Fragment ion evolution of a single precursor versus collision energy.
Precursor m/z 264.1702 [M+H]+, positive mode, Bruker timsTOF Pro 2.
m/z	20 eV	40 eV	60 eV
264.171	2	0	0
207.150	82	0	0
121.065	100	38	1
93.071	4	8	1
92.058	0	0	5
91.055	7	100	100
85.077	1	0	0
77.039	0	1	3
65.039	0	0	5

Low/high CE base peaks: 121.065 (C8H9O+) / 91.055 (C7H7+).
Provide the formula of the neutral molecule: C14H21N3O2
Which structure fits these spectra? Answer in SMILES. CNC(=O)N1CCN(Cc2ccccc2OC)CC1
